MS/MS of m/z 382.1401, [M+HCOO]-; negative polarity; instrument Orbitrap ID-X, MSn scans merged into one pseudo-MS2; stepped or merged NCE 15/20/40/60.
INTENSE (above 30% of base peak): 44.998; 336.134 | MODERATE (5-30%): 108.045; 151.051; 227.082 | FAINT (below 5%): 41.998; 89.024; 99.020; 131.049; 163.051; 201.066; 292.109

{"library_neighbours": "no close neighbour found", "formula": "C19H19N3O3", "fragments": "336.134 C19H18N3O3-, 227.082 C13H11N2O2-, 151.051 C7H7N2O2-, 108.045 C6H6NO-, 41.998 CNO-", "diagnostic_ions": "41.998 = cyanate", "smiles": "Cc1ccc(-c2nc(CCNC(=O)c3ccc(=O)n(C)c3)co2)cc1"}
